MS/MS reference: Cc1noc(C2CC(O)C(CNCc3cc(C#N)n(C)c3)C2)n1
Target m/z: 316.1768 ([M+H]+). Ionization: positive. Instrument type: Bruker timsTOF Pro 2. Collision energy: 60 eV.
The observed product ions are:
{78.0352, 5%} [C5H4N+] {92.0504, 17%} [C6H6N+] {103.0302, 6%} [C6H3N2+] {118.0535, 5%} [C7H6N2+] {119.0611, 100%} [C7H7N2+]
CCS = 189.3
